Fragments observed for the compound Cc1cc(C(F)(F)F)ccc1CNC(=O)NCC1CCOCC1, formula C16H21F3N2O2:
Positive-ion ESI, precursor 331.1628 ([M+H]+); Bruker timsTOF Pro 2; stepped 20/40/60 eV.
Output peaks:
[79.054, 2]
[81.070, 7]
[99.081, 66]
[116.108, 24]
[133.046, 12]
[142.087, 10]
[153.052, 4]
[173.058, 100]
[190.085, 45]
[331.164, 17]
Ion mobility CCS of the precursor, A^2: 174.6
